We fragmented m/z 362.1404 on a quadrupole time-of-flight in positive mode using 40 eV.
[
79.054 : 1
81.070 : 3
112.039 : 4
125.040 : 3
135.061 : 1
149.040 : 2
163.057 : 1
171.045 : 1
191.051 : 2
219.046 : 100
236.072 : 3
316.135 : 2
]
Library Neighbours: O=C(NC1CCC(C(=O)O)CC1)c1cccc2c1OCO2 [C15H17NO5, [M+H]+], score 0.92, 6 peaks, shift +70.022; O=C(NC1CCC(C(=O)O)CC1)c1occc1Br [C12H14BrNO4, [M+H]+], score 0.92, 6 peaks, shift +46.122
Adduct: [M+H]+
Neutral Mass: 361.1326
Formula: C19H20FNO5
Fragments: 219.046 C12H8FO3+, 125.040 C7H6FO+, 112.039 C5H6NO2+
Groups: carboxylic acid, amide, benzene ring, furan, aryl fluoride
Smiles: O=C(NCC1(C(=O)O)CCCC1)c1ccc(COc2ccc(F)cc2)o1
